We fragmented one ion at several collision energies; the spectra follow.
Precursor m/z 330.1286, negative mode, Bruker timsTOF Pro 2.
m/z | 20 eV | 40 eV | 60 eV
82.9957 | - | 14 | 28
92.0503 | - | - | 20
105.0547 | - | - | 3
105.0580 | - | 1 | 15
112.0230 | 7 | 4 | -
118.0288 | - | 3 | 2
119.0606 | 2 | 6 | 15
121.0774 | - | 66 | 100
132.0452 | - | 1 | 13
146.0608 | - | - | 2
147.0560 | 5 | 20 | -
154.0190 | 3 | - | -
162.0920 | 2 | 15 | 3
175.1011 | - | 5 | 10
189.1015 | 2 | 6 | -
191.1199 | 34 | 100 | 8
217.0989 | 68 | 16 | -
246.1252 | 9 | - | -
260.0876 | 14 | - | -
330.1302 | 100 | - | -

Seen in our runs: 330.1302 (C17H20N3O2S-) tops the low-energy scan, 121.0774 (C7H9N2-) tops the high-energy scan.
Question: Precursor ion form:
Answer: [M-H]-
Question: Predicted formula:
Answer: C17H21N3O2S
Question: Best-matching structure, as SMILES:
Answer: CCCC(=O)Nc1cccc(CNC(=O)NCc2cccs2)c1
